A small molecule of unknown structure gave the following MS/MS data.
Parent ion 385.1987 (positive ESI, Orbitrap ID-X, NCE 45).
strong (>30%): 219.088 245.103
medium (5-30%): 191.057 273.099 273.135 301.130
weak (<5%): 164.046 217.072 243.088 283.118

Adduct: [M+H]+. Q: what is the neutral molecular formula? C19H24N6O3. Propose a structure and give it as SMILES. CCn1c(N2CCC(c3nc(C(C)C)no3)CC2)nc2cc(C(=O)O)cnc21.
